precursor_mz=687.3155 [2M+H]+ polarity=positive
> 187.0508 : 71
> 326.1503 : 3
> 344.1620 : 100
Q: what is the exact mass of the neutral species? 343.1532
Which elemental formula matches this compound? C18H21N3O4
Give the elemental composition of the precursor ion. C36H43N6O8+
Key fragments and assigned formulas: 344.1620 C18H22N3O4+; 326.1503 C18H20N3O3+; 187.0508 C10H7N2O2+
Translate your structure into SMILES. Cc1nc(-c2cccc(C(=O)N3CCCC(CCC(=O)O)C3)c2)no1
Annotated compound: 3-{1-[3-(5-methyl-1,2,4-oxadiazol-3-yl)benzoyl]piperidin-3-yl}propanoic acid
MS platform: Bruker timsTOF Pro 2
Collision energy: stepped 20/40/60 eV
CCS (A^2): 252.1
